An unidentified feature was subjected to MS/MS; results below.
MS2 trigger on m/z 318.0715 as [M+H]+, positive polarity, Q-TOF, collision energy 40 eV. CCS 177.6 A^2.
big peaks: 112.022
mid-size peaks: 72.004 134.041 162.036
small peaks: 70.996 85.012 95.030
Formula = C15H12FN3O2S
Smiles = Cc1csc(CNC(=O)c2cc(-c3cccc(F)c3)no2)n1
Name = 3-(3-fluorophenyl)-N-[(4-methyl-1,3-thiazol-2-yl)methyl]-1,2-oxazole-5-carboxamide
